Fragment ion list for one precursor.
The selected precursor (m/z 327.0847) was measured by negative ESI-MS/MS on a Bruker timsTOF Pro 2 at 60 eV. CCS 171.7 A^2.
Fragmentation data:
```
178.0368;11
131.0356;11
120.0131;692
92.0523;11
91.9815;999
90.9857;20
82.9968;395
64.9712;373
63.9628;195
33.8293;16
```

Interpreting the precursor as [M-H]- gives M = 327.0847 + 1.0073, i.e. 328.0920 Da.
Entry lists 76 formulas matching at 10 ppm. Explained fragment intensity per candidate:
C14H20N2O3S2 +1.3 ppm, 99%
C11H21FN2O4S2 -2.1 ppm, 99%
C13H22ClFO4S +2.6 ppm, 99%
C9H15F3N6O2S -2.9 ppm, 99%
Rather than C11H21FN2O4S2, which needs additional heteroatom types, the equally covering C14H20N2O3S2 is selected (+1.3 ppm, RDBE 6).
MS2 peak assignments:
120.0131 C3H6NO2S-, loss of C11H13NOS
91.9815 CH2NO2S-, loss of C13H17NOS
82.9968 C4H3S-, loss of C10H16N2O3S
64.9712 HO2S-, loss of C14H18N2OS
63.9628 O2S-, loss of C14H19N2OS
Each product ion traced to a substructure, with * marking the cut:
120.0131 *N1CCCS1(=O)=O
82.9968 *c1cccs1
Compound: O=C(CCN1CCCS1(=O)=O)NC(c1cccs1)C1CC1; Formula: C14H20N2O3S2
